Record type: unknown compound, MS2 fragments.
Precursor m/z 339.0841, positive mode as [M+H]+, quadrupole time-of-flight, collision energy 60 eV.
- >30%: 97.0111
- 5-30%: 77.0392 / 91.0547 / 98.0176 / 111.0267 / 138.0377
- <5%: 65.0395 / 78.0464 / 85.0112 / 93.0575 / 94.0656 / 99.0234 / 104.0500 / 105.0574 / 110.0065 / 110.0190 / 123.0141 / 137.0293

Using [M+H]+, the arithmetic 339.0841 - 1.0073 gives 338.0768 Da for M.
Candidates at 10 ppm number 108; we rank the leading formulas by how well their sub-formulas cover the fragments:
C15H16ClFN4S 0.0 ppm, 100%
C10H13F3N6O2S -1.3 ppm, 100%
C13H12F2N6OS +2.0 ppm, 100%
C15H18N2O3S2 +2.8 ppm, 100%
Fragment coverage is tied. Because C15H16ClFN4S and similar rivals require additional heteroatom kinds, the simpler C15H18N2O3S2 is chosen (+2.8 ppm; RDBE 8).
Taking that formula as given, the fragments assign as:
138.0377 C7H8NS+, loss of C8H11NO3S
111.0267 C6H7S+, loss of C9H12N2O3S
110.0190 C6H6S+, loss of C9H13N2O3S
91.0547 C7H7+, loss of C8H12N2O3S2
77.0392 C6H5+, loss of C9H14N2O3S2; phenyl
Substructures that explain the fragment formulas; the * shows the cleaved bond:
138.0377 *Cc1nc(C2CC2)cs1
91.0547 *c1ccc(C)cc1*
Thus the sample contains N-[(4-cyclopropyl-1,3-thiazol-2-yl)methyl]-2-methoxy-5-methylbenzene-1-sulfonamide (C15H18N2O3S2), drawn as COc1ccc(C)cc1S(=O)(=O)NCc1nc(C2CC2)cs1.
